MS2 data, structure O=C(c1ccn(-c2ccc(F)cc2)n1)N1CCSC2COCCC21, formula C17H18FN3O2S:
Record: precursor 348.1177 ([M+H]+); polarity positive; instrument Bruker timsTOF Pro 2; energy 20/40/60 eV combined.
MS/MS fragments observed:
mz=83.049 int=8 [C5H7O+]
mz=107.030 int=4
mz=134.041 int=21
mz=141.046 int=5
mz=160.044 int=7 [C6H10NO2S+]
mz=161.051 int=5 [C9H6FN2+]
mz=189.047 int=100 [C10H6FN2O+]
mz=348.118 int=17 [C17H19FN3O2S+]
